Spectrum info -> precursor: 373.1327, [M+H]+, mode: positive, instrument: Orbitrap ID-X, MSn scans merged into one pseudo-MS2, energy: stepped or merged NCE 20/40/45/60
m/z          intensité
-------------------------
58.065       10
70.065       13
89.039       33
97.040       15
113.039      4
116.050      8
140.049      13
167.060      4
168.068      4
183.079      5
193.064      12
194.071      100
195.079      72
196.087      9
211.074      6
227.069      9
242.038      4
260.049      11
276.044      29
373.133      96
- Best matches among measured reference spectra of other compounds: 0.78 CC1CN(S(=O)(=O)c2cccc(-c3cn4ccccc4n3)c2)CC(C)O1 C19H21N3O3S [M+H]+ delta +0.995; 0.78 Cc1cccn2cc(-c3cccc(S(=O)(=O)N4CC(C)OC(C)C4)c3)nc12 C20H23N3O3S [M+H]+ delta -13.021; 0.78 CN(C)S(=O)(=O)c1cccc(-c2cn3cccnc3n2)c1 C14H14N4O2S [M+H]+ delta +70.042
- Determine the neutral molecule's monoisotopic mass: 372.1256
- Possible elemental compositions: C18H20N4O3S (-0.5 ppm), C17H24O7S (+3.1 ppm), C15H26F2O4S2 (+3.7 ppm); 54 CHNOPSFCl formulas within 5 ppm
- what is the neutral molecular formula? C18H20N4O3S
- Assign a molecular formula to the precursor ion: C18H21N4O3S+
- Substructure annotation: sulfonamide; benzene ring; morpholine; imidazole; pyrimidine
- What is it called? 2-{3-[(2,6-dimethyl-4-morpholinyl)sulfonyl]phenyl}imidazo[1,2-a]pyrimidine
- 2D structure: CC1CN(S(=O)(=O)c2cccc(-c3cn4cccnc4n3)c2)CC(C)O1
